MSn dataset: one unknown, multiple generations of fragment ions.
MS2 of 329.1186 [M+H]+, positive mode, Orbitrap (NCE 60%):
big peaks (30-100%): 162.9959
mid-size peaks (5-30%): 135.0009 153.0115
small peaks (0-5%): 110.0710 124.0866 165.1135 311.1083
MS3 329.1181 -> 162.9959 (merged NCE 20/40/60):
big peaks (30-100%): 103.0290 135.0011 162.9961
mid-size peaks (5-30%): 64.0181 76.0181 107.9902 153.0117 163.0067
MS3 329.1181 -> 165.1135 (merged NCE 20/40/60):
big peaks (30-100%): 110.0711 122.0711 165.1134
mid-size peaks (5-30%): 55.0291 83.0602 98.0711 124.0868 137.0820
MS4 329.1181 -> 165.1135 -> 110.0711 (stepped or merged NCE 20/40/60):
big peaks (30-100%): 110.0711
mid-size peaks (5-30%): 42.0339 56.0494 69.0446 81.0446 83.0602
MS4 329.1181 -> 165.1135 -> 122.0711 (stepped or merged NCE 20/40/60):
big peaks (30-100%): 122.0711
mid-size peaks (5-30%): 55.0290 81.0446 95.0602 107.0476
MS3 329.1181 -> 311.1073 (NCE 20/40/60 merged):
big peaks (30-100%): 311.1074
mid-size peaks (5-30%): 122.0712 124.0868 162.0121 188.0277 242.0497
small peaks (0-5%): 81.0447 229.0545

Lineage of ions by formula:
C15H17N6OS+ -(C8H14N4)-> C7H3N2OS+
C15H17N6OS+ -(C7H4N2OS)-> C8H13N4+ -(C3H5N)-> C5H8N3+
C15H17N6OS+ -(C7H4N2OS)-> C8H13N4+ -(C2H5N)-> C6H8N3+
C15H17N6OS+ -(H2O)-> C15H15N6S+
Q: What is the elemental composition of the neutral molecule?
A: C15H16N6OS
Q: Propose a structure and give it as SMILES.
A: c1cn(C)c(N2CCN(C(=O)c3ccc4nsnc4c3)CC2)n1
